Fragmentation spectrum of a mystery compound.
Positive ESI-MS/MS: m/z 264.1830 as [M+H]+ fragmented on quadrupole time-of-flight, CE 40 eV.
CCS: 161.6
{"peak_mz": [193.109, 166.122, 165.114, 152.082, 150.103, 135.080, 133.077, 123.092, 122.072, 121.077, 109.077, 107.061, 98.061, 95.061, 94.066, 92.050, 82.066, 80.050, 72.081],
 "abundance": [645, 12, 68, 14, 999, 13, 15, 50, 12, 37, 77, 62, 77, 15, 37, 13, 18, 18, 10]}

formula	C13H21N5O
smiles	Cc1cc(CNC(=O)N2CCCC2)nc(N(C)C)n1
